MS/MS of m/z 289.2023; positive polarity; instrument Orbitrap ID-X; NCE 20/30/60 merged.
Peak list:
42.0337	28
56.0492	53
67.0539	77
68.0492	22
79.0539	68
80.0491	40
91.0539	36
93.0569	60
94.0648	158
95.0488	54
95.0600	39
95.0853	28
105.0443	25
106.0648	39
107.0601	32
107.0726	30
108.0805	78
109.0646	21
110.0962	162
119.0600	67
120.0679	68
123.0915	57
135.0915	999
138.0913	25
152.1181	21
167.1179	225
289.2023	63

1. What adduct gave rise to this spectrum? [M+H]+
2. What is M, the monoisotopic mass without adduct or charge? 288.1950
3. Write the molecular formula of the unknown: C16H24N4O
4. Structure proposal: Cn1ncc(C2CC2)c1CNC(=O)C1NCC12CCCC2
